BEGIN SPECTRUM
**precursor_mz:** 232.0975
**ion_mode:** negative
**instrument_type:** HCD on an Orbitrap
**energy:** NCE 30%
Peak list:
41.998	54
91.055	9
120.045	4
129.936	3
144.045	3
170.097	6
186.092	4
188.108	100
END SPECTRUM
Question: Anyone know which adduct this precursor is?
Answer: [M-H]-
Question: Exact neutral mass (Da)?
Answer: 233.1052
Question: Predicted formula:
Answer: C13H15NO3
Question: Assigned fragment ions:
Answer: 188.108 C12H14NO-, 186.092 C12H12NO-, 170.097 C12H12N-, 144.045 C9H6NO-, 120.045 C7H6NO-, 91.055 C7H7-, 41.998 CNO-
Question: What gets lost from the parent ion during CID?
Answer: CO2 (carbon dioxide) to 188.108, CH2O2 (formic acid (or H2O + CO)) to 186.092
Question: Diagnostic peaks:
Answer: 41.998 = cyanate
Question: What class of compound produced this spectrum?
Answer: Carboxylic acids and derivatives
Question: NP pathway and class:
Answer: Alkaloids > Pseudoalkaloids
Question: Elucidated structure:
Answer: CC(C)C(C(=O)O)N1Cc2ccccc2C1=O
Question: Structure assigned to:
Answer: (2R)-3-methyl-2-(1-oxo-2,3-dihydro-1H-isoindol-2-yl)butanoic acid
